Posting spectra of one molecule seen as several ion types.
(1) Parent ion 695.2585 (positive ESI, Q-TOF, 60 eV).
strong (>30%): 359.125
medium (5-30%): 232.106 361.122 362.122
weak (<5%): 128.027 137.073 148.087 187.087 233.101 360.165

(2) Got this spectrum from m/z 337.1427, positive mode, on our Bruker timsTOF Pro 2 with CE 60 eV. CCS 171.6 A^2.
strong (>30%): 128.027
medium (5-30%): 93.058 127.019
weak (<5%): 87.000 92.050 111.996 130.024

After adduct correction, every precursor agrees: 336.1346 from 695.2585 as [2M+Na]+, 336.1354 from 337.1427 as [M+H]+.
{"formula": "C16H21ClN4O2", "fragments": "from the [2M+Na]+ precursor, 359.125 C16H21ClN4NaO2+; 232.106 C10H15N3NaO2+; 128.027 C6H7ClN+", "smiles": "CN(Cc1cc(Cl)cn1C)C(=O)C1CCCOC1c1ncc[nH]1", "name": "(2R,3R)-N-[(4-chloro-1-methyl-1H-pyrrol-2-yl)methyl]-2-(1H-imidazol-2-yl)-N-methyloxane-3-carboxamide"}
